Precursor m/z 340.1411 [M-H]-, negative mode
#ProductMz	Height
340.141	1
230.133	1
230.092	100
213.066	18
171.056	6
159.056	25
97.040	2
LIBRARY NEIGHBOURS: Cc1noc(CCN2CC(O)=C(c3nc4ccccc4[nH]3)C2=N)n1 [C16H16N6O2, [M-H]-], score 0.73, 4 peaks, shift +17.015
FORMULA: C17H19N5O3
GROUPS: amide, benzene ring, pyrimidine
SMILES: Cc1noc(CCNC(=O)CCCc2nc(=O)c3ccccc3[nH]2)n1
INSTRUMENT: Orbitrap ID-X
COLLISION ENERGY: NCE 30%
